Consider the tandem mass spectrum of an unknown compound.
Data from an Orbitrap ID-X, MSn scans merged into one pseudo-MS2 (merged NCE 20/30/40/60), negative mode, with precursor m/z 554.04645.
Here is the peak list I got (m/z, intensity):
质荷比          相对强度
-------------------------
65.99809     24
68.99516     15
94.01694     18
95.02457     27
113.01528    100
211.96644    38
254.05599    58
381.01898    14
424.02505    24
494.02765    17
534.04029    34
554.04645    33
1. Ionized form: [M-H]-
2. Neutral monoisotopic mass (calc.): 555.0551
3. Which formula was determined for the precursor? C22H16Cl2F6N3O3-
4. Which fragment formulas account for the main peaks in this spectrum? 534.04029 C22H15Cl2F5N3O3-; 494.02765 C20H12Cl2F6N3O-; 113.01528 C4H2FN2O-; 95.02457 C4H3N2O-; 65.99809 C3NO-
5. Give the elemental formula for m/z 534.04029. C22H15Cl2F5N3O3-
6. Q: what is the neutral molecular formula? C22H17Cl2F6N3O3
7. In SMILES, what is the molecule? Cc1cc(C2=NOC(c3cc(Cl)cc(Cl)c3)(C(F)(F)F)C2)ccc1C(=O)NCC(=O)NCC(F)(F)F
8. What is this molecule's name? Fluralaner
